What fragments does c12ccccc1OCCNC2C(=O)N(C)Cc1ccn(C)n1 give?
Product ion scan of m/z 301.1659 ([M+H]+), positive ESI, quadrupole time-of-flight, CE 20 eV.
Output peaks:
strong (>30%): 148.0763 [C9H10NO+]
medium (5-30%): 95.0614 [C5H7N2+] 126.1035 [C6H12N3+] 301.1672 [C16H21N4O2+]
weak (<5%): 242.1296 [C14H16N3O+] 258.1245 [C14H16N3O2+]
